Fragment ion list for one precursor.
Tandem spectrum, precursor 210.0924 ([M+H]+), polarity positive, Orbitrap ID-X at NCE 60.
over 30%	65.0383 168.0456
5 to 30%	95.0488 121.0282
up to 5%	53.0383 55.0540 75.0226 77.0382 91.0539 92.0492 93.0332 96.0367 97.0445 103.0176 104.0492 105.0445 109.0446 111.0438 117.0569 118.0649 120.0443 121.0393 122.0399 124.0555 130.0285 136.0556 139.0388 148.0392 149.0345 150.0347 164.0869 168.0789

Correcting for [M+H]+, the parent compound comes out at 210.0924 - 1.0073 = 209.0851 Da.
Against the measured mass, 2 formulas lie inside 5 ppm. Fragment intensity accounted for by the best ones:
C11H12FNO2 -0.4 ppm, 95%
C6H13ClFN5 +3.7 ppm, 5%
Unlike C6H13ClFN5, C11H12FNO2 can explain m/z 95.0488, namely as C6H7O+.
C11H12FNO2 is favoured by the fragmentation data (-0.4 ppm; RDBE 6).
The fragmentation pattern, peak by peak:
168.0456 C8H7FNO2+, loss of C3H6
124.0555 C7H7FN+, loss of C4H6O2
121.0282 C7H5O2+, loss of C4H8FN
95.0488 C6H7O+, loss of C5H6FNO
55.0540 C4H7+, loss of C7H6FNO2
Thus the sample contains 3-fluoro-4-pyrrolidinobenzoic acid (C11H12FNO2), drawn as O=C(O)c1ccc(N2CCCC2)c(F)c1.
